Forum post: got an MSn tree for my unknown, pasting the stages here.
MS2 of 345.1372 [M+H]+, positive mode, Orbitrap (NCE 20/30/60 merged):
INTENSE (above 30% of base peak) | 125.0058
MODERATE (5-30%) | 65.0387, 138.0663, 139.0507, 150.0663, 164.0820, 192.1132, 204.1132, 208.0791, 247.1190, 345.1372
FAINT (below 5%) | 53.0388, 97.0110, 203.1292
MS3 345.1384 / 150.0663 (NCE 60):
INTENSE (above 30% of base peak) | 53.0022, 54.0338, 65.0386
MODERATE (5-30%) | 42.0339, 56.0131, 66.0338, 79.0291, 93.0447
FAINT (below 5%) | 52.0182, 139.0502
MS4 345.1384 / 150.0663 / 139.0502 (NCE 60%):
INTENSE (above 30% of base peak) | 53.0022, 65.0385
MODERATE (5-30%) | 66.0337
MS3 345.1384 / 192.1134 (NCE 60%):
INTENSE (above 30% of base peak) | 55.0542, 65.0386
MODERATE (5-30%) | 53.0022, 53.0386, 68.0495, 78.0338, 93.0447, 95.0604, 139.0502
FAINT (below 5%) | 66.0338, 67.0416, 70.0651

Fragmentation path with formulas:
C17H21N4O2S+, minus C10H13NOS gives C7H8N3O+
C17H21N4O2S+, minus C7H7NOS gives C10H14N3O+
Q: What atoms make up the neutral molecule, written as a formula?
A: C17H20N4O2S
Q: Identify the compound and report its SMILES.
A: Cc1ccc(C(=O)NC(C)C2CN(C(=O)c3ccc(C)s3)C2)nn1
